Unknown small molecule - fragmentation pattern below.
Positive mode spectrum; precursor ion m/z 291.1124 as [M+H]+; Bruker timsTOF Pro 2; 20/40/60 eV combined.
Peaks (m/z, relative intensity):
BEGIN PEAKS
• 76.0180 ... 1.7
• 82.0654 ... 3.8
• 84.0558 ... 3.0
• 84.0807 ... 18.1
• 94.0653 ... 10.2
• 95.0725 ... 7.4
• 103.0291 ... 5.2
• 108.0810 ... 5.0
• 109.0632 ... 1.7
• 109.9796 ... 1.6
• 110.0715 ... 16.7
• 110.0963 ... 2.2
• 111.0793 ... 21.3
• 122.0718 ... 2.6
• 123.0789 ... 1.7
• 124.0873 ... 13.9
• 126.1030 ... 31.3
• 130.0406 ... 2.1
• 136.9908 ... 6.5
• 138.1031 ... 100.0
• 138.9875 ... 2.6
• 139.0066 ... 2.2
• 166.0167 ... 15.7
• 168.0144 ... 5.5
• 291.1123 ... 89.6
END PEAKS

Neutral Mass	290.1047
Precursor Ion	C13H16ClN6+
Fragments	166.0167 C7H5ClN3+; 138.1031 C7H12N3+; 136.9908 C6H2ClN2+; 126.1030 C6H12N3+; 124.0873 C6H10N3+; 111.0793 C5H9N3+; 110.0715 C5H8N3+; 103.0291 C6H3N2+
Formula	C13H15ClN6
Rdbe	9
Groups	aniline nitrogen; nitrile; pyridine; aryl chloride
Smiles	CC(C)c1nnc(CNc2ncc(C#N)cc2Cl)n1C
